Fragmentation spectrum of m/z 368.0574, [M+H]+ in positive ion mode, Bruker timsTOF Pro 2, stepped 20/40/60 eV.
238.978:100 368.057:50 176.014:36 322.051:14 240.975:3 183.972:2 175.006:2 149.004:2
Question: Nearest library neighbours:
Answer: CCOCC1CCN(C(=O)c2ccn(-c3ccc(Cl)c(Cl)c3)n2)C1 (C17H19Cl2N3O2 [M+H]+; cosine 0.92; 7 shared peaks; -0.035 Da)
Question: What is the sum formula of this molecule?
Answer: C16H15Cl2N3O3
Question: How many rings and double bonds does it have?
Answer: 10
Question: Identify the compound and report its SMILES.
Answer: CC1(C(=O)O)CCN(C(=O)c2ccn(-c3ccc(Cl)c(Cl)c3)n2)C1
